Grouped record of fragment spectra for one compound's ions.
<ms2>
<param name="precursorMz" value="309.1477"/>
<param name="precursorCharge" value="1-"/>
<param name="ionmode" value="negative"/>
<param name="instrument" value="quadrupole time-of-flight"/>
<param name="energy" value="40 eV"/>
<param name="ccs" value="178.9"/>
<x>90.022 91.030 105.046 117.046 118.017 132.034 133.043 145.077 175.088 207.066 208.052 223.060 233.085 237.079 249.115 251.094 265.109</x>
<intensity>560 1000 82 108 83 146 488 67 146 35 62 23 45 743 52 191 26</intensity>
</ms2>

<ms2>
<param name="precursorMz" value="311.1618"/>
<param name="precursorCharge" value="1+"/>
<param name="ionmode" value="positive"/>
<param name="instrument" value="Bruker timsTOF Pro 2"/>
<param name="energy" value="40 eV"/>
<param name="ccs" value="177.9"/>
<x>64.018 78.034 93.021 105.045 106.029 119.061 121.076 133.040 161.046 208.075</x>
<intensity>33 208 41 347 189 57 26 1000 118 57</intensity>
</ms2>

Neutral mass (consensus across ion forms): 310.1550 from 309.1477 as [M-H]-; 310.1545 from 311.1618 as [M+H]+
FORMULA: C16H18N6O
FRAGMENTS: from the [M+H]+ precursor, 161.046 C7H5N4O+; 133.040 C7H5N2O+; 119.061 C7H7N2+; 105.045 C6H5N2+
NAME: 3-methyl-N-[2-(propylamino)phenyl]-3H-[1,2,3]triazolo[4,5-b]pyridine-6-carboxamide
SMILES: CCCNc1ccccc1NC(=O)c1cnc2c(c1)nnn2C
